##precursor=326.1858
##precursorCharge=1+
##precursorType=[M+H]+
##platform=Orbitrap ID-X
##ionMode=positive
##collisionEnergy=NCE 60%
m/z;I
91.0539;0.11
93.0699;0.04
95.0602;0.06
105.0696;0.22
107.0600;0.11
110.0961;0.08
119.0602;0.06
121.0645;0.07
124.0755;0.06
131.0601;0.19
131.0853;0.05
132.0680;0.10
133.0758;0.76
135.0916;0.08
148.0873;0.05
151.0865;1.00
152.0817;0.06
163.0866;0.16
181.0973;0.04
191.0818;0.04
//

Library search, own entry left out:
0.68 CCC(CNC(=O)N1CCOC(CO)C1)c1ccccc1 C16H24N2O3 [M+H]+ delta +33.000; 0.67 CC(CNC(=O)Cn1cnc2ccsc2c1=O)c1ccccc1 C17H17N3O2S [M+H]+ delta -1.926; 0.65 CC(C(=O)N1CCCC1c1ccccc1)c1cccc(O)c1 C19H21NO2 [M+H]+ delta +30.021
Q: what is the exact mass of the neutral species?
325.1790
What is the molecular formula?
C19H23N3O2
Interpreted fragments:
163.0866 C9H11N2O+; 151.0865 C8H11N2O+; 133.0758 C8H9N2+; 131.0601 C8H7N2+; 105.0696 C8H9+
SMILES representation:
C(C(=O)NCCCc1ccccc1)n1cnc2c(c1=O)CCCC2
